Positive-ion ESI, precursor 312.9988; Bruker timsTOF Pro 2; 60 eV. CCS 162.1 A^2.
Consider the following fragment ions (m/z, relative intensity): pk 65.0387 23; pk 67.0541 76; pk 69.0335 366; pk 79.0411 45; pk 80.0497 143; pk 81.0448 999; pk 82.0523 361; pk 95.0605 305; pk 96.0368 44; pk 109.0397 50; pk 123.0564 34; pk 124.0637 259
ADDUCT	[M+H]+
FORMULA	C12H10BrFN2O2
PRECURSOR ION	C12H11BrFN2O2+
GROUPS	benzene ring; aryl fluoride; aryl bromide
NAME	2-[(4-bromo-2-fluorophenoxy)methyl]-5-cyclopropyl-1,3,4-oxadiazole
SMILES	Fc1cc(Br)ccc1OCc1nnc(C2CC2)o1
